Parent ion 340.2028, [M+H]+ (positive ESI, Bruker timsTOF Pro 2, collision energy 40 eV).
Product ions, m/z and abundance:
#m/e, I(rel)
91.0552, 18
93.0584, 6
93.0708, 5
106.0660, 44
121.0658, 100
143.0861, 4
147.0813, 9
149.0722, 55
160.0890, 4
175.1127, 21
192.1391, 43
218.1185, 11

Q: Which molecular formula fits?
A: C20H25N3O2
Q: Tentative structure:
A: COc1ccccc1CC1CCCN1C(=O)NCCc1cccnc1
